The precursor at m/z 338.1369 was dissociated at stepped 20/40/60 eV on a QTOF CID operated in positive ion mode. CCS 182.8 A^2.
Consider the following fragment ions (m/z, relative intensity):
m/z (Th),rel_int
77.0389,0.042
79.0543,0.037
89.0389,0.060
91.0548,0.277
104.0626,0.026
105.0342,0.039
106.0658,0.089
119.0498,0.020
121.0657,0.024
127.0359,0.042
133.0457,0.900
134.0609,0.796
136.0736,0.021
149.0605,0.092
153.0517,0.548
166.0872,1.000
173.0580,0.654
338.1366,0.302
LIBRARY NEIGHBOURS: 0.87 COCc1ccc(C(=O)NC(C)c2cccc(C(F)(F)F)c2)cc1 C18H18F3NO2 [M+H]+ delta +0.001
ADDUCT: [M+H]+
CANDIDATE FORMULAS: C9H21F2N3O8 (-0.1 ppm), C10H21Cl2N9 (-0.2 ppm), C18H18F3NO2 (+2.0 ppm), C9H20FN9S2 (+8.6 ppm), C8H22ClF2N7OS (+9.8 ppm); 60 CHNOPSFCl formulas within 10 ppm
FORMULA: C18H18F3NO2
DIAGNOSTIC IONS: 77.0389 = phenyl
SMILES: COCc1cccc(C(=O)NC(C)c2ccc(C(F)(F)F)cc2)c1
